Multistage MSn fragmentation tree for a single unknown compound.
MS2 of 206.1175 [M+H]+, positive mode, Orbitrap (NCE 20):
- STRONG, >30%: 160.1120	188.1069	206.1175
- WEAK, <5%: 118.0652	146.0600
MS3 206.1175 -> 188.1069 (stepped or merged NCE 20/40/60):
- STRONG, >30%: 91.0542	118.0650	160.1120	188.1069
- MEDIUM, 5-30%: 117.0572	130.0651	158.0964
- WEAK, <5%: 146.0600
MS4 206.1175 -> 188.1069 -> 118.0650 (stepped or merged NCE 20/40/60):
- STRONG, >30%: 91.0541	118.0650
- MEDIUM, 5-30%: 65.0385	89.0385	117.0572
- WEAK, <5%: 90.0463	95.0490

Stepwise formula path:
C12H16NO2+ -(H2O)-> C12H14NO+ -(C4H6O)-> C8H8N+
Question: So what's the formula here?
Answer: C12H15NO2
Question: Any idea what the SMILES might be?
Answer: c1cccc(CC(=O)O)c1N1CCCC1
Question: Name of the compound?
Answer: 2-[2-(pyrrolidin-1-yl)phenyl]acetic acid
